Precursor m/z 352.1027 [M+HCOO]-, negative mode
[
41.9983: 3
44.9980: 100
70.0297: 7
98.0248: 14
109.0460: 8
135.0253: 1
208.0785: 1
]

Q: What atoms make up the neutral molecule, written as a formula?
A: C16H18FNO2S
Q: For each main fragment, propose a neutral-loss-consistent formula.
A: 109.0460 C7H6F-; 98.0248 C4H4NO2-; 70.0297 C3H4NO-
Q: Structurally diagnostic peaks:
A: 41.9983 = cyanate
Q: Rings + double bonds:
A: 8
Q: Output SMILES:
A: C(C(=O)NCC(C)(O)Cc1ccsc1)c1ccc(F)cc1
Q: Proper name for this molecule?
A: 2-(4-fluorophenyl)-N-{2-hydroxy-2-[(thiophen-3-yl)methyl]propyl}acetamide
Q: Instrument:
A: Orbitrap ID-X
Q: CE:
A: NCE 60%
